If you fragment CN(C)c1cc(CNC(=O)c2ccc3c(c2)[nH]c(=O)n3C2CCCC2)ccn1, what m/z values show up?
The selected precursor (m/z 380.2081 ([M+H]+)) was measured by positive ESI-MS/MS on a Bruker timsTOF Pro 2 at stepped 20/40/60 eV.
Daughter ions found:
**S > 30 %** 161.035 [C8H5N2O2+],380.209 [C21H26N5O2+]
**M 5–30 %** 133.040 [C7H5N2O+],135.093 [C8H11N2+],136.094,151.111,229.098 [C13H13N2O2+],312.146 [C16H18N5O2+]
Collision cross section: 207.8
